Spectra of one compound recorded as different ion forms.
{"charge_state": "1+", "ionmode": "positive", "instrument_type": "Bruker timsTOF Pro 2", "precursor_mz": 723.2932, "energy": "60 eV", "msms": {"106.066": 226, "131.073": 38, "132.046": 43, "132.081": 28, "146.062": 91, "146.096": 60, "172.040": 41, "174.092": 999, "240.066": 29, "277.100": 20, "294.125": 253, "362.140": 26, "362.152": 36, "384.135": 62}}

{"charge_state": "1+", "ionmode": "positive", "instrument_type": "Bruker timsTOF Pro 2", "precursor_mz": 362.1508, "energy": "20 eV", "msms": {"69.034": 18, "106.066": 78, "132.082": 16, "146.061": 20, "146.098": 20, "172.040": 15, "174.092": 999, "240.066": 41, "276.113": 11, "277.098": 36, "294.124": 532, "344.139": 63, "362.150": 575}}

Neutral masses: 361.1430 from 723.2932 as [2M+H]+, 361.1435 from 362.1508 as [M+H]+.
{"formula": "C21H19N3O3", "fragments": "from the [M+H]+ precursor, 344.139 C21H18N3O2+, 294.124 C17H16N3O2+, 277.098 C17H13N2O2+, 174.092 C11H12NO+, 106.066 C7H8N+", "smiles": "O=C(NCc1cccc(NC(=O)C2CC2)c1)c1cc2ccccc2c(=O)[nH]1"}
